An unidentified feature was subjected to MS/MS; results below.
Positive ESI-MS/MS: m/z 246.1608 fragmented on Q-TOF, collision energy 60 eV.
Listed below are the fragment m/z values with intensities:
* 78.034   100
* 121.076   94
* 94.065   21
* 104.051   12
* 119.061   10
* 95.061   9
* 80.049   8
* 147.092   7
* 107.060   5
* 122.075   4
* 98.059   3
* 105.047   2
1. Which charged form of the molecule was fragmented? [M+H]+
2. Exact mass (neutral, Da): 245.1528
3. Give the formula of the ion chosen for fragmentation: C14H20N3O+
4. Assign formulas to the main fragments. 121.076 C7H9N2+; 119.061 C7H7N2+; 104.051 C7H6N+; 94.065 C6H8N+; 78.034 C5H4N+
5. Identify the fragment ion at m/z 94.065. C6H8N+
6. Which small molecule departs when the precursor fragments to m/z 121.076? C7H11NO
7. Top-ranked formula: C14H19N3O
8. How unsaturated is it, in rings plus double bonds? 7
9. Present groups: amide, aniline nitrogen, pyridine, piperazine
10. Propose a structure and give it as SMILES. O=C(C1CCC1)N1CCN(c2ccccn2)CC1
